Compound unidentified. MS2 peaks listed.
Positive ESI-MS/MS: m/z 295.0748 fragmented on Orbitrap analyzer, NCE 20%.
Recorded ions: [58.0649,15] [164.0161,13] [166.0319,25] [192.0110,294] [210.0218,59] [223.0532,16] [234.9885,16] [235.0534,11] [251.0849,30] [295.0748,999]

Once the [M+H]+ adduct is accounted for, M = 295.0748 - 1.0073 = 294.0675 Da.
Got 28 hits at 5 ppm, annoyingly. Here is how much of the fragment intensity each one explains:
C7H13F3N2O7 +0.1 ppm, 91%
C13H14N2O4S +0.3 ppm, 97%
C11H8F2N6O2 -0.5 ppm, 27%
C8H15ClN6O2S +3.2 ppm, 88%
Record: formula C13H14N2O4S; mass accuracy +0.3 ppm; RDBE 8; chosen by fragment support.
Fragments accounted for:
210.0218 C9H8NO3S+, loss of C4H7NO
192.0110 C9H6NO2S+, loss of C4H9NO2
Give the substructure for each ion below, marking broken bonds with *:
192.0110 *C(=O)c1nc(-c2ccco2)sc1C
Hence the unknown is Cc1sc(-c2ccco2)nc1C(=O)N(C)C(C)C(=O)O, corresponding to C13H14N2O4S.
